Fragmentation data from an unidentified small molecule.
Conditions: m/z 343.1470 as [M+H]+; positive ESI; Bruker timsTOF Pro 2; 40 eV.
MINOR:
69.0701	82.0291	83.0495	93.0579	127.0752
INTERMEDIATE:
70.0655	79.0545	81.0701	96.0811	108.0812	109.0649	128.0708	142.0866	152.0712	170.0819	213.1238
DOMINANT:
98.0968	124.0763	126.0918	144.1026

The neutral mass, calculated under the [M+H]+ assumption, is 343.1470 - 1.0073 = 342.1397 Da.
10 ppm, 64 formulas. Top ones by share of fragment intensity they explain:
C9H20F2N8O2S -0.2 ppm, 100%
C11H18N8O5 -0.9 ppm, 100%
C16H20F2N2O4 +1.8 ppm, 100%
C19H19FN2O3 +5.1 ppm, 100%
NOTE: C16H20F2N2O4 and C11H18N8O5 tie on coverage -> reporting C16H20F2N2O4 (+1.8 ppm, RDBE 7)
Fragment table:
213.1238 C10H17N2O3+, loss of C6H4F2O
144.1026 C7H14NO2+, loss of C9H7F2NO2
142.0866 C7H12NO2+, loss of C9H9F2NO2
126.0918 C7H12NO+, loss of C9H9F2NO3
124.0763 C7H10NO+, loss of C9H11F2NO3
98.0968 C6H12N+, loss of C10H9F2NO4
81.0701 C6H9+, loss of C10H12F2N2O4
Annotation: O=C(O)C1CCN(C(=O)NCCOc2ccc(F)cc2F)CC1C, C16H20F2N2O4
